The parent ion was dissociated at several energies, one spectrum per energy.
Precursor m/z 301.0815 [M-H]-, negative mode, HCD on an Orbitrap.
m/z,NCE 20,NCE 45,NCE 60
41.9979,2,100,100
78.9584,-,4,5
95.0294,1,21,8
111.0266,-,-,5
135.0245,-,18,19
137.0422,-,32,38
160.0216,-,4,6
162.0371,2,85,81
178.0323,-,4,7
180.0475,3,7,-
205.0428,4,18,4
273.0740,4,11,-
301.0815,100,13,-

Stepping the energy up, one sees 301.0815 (C16H14FN2OS-) lose its lead to 41.9979 (CNO-).
FRAGMENTS	205.0428 C10H9N2OS-; 137.0422 C8H9S-; 95.0294 C6H4F-; 41.9979 CNO-
FORMULA	C16H15FN2OS
SMILES	O=C(NN=Cc1cccc(F)c1)c1csc2c1CCCC2
